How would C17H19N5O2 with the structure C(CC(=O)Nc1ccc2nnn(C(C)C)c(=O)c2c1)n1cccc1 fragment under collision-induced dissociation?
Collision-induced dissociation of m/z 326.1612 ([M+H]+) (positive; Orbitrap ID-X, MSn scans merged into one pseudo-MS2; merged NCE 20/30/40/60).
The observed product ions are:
peaks:
  80.049: 1.000  # C5H6N+
  122.060: 0.246  # C7H8NO+
  159.092: 0.242
  177.102: 0.119
  214.098: 0.083
  256.108: 0.265
  284.115: 0.075  # C14H14N5O2+
  326.162: 0.195  # C17H20N5O2+
